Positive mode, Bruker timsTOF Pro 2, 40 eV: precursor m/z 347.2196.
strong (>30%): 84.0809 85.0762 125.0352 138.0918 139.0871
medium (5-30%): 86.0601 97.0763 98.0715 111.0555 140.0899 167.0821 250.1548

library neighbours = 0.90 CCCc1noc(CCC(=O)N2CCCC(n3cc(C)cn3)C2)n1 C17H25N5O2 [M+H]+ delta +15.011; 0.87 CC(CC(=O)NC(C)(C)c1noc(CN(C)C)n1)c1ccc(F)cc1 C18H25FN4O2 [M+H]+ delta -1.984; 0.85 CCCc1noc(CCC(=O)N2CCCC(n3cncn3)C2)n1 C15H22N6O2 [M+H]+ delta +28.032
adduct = [M+H]+
formula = C17H26N6O2
precursor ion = C17H27N6O2+
fragments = 139.0871 C7H11N2O+; 138.0918 C8H12NO+; 125.0352 C5H5N2O2+; 85.0762 C4H9N2+; 84.0809 C5H10N+
diagnostic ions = 84.0809 = tetrahydropyridinium (piperidine type)
smiles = CCCc1noc(CCC(=O)N2CCCC(n3nc(C)nc3C)C2)n1
